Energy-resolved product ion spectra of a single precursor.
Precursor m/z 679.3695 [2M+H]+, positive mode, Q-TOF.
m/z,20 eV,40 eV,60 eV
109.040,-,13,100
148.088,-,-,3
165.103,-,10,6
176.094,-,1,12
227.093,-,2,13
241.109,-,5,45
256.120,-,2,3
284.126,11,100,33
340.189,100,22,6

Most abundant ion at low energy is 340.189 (C17H22N7O+); at high energy it is 109.040 (C5H5N2O+).
Fragments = 340.189 C17H22N7O+; 284.126 C13H14N7O+; 176.094 C8H10N5+; 109.040 C5H5N2O+
Formula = C17H21N7O
Smiles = Cc1cc(C(=O)Nc2cccc(-c3nnnn3C)c2)nn1C(C)(C)C
